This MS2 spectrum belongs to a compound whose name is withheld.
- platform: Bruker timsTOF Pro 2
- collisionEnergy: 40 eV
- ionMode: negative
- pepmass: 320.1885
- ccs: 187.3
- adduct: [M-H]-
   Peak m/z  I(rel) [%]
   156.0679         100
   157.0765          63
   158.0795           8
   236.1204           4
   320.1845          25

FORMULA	C19H23N5
SMILES	Cn1nccc1C1CCN(Cc2cc(-c3ccccc3)[nH]n2)CC1
NAME	4-(1-methyl-1H-pyrazol-5-yl)-1-[(5-phenyl-1H-pyrazol-3-yl)methyl]piperidine
